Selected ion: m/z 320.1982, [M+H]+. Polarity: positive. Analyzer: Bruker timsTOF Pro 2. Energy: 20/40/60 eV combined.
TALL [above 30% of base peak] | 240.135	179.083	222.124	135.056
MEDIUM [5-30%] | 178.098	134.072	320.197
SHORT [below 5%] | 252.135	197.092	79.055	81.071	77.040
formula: C17H25N3O3
smiles: N1(C(=O)c2n[nH]c3c2CC(C)OC3C)CCOCCC12CCC2
